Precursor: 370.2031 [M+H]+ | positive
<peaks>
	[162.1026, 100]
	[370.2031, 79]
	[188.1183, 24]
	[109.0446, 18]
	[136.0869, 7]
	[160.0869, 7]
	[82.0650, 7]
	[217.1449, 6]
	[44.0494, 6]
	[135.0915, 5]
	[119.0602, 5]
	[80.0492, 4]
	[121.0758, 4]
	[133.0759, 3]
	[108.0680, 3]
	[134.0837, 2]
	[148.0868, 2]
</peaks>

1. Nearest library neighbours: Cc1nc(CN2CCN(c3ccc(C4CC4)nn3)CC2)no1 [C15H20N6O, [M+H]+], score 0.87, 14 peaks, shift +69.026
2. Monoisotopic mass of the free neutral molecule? 369.1965
3. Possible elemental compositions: C23H23N5 (+1.3 ppm), C20H24FN5O (-1.8 ppm), C17H33F2NOS2 (-3.6 ppm), C14H29ClFN5O3 (+4.1 ppm); 23 CHNOPSFCl formulas within 5 ppm
4. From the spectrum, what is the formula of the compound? C20H24FN5O
5. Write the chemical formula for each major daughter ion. 188.1183 C11H14N3+; 162.1026 C9H12N3+; 160.0869 C9H10N3+; 136.0869 C7H10N3+; 109.0446 C7H6F+
6. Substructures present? amide; tertiary amine; benzene ring; piperazine; aryl fluoride
7. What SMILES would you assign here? O=C(CN1CCN(c2ccc(C3CC3)nn2)CC1)NCc1ccc(F)cc1
8. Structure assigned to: 2-[4-(6-cyclopropylpyridazin-3-yl)piperazin-1-yl]-N-[(4-fluorophenyl)methyl]acetamide
9. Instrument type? Orbitrap ID-X
10. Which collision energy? NCE 20/45/60 merged
